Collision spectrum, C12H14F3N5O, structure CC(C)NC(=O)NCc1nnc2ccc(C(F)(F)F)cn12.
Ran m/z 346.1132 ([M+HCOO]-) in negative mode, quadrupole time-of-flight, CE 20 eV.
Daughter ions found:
{"ions": {"301.1191": 30, "300.1082": 1000, "215.0548": 421, "186.0327": 38, "186.0280": 275}}
